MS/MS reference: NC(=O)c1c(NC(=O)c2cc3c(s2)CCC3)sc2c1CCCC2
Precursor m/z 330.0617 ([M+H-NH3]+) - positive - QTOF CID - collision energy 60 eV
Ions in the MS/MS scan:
strong (>30%): 151.022 [C8H7OS+]
medium (5-30%): 77.039 79.054 123.027 [C7H7S+] 153.019
Collision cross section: 177.2
